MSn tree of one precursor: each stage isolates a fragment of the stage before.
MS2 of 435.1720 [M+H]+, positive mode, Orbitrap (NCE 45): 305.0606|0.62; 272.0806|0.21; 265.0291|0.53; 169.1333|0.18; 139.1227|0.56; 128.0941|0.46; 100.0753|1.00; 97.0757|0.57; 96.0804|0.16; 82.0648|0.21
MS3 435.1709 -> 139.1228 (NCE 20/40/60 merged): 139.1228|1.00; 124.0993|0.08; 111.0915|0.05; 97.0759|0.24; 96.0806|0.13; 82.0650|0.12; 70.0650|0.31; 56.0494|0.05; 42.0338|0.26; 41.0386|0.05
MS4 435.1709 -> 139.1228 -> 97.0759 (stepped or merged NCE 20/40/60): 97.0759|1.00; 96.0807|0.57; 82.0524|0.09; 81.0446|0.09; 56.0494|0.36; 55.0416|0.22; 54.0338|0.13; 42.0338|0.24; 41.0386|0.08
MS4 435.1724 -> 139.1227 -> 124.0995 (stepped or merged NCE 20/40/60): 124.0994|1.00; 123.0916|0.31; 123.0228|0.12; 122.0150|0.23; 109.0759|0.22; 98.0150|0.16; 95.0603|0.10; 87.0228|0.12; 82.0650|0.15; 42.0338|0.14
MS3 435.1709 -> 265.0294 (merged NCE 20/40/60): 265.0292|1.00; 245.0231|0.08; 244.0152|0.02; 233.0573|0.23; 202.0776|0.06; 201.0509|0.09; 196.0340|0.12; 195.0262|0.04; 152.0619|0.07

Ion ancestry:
C23H26F3N2OS+ -(C15H11F3OS)-> C8H15N2+ -(C3H6)-> C5H9N2+
C23H26F3N2OS+ -(C15H11F3OS)-> C8H15N2+ -(CH3)-> C7H12N2+
C23H26F3N2OS+ -(C9H18N2O)-> C14H8F3S+
Q: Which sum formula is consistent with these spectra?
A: C23H25F3N2OS
Q: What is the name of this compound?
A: Flupenthixol
Q: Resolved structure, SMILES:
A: OCCN1CCN(CCC=C2c3ccccc3Sc3ccc(C(F)(F)F)cc32)CC1
